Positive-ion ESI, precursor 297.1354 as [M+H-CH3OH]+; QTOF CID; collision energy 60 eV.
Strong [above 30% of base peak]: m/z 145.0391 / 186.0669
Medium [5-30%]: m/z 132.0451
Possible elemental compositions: C17H20N4O3 (+2.4 ppm), C9H25ClN8OS (-5.2 ppm), C10H25FN6OS2 (+8.6 ppm); 44 CHNOPSFCl formulas within 10 ppm. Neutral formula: C17H20N4O3. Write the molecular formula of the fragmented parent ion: C16H17N4O2+. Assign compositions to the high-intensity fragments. 186.0669 C10H8N3O+. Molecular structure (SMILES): COC(=O)NC1(C(=O)Nc2ccc(-c3ncc[nH]3)cc2)CCCC1. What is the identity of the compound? methyl N-(1-{[4-(1H-imidazol-2-yl)phenyl]carbamoyl}cyclopentyl)carbamate.
